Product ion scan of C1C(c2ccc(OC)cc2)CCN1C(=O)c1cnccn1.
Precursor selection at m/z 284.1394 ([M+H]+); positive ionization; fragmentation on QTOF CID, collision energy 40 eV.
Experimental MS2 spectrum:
mz & relative abundance \\
79.030 & 1.00 \\
91.055 & 0.66 \\
103.055 & 0.12 \\
105.070 & 0.19 \\
107.025 & 0.57 \\
107.050 & 0.19 \\
116.062 & 0.09 \\
119.050 & 0.12 \\
121.065 & 0.74 \\
127.055 & 0.08 \\
128.063 & 0.21 \\
129.070 & 0.27 \\
130.078 & 0.13 \\
131.050 & 0.37 \\
131.086 & 0.09 \\
133.065 & 0.11 \\
136.051 & 0.14 \\
145.065 & 0.12 \\
146.073 & 0.79 \\
161.097 & 0.54 \\
Ion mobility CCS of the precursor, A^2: 168.2
